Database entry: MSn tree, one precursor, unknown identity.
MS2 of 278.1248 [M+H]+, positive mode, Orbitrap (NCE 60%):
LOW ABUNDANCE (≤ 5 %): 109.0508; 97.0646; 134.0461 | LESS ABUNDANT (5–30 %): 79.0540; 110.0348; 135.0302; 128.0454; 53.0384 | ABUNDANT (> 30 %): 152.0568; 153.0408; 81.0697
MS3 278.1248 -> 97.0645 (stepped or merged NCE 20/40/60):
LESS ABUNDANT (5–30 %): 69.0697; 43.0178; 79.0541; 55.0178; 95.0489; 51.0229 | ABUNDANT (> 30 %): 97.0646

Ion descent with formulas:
C12H16N5O3+ -(C6H7N5O2)-> C6H9O+
1. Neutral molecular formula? C12H15N5O3
2. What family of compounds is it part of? Nucleosides, nucleotides, and analogues / Nucleoside and nucleotide analogues
3. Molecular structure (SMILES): C1(=C)C(CO)C(O)CC1n1cnc2c(=O)nc(N)[nH]c21
4. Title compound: Entecavir
